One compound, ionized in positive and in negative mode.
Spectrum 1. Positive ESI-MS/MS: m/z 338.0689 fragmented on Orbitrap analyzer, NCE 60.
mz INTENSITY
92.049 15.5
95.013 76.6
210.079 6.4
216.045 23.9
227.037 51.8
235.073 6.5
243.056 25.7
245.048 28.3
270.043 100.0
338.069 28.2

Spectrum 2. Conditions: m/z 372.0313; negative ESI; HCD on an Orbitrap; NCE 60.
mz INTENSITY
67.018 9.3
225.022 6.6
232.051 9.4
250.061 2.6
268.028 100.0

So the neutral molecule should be 337.0616 from 338.0689 as [M+H]+, 337.0619 from 372.0313 as [M+Cl]-.
Question: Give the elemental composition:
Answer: C18H12ClN3O2
Question: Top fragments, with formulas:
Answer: from the [M+H]+ precursor, 270.043 C14H9ClN3O+, 227.037 C13H8ClN2+, 95.013 C5H3O2+, 92.049 C6H6N+
Question: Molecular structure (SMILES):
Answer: c1(NC(=O)c2ccco2)ccc(Cl)c(-c2nc3ccccc3[nH]2)c1
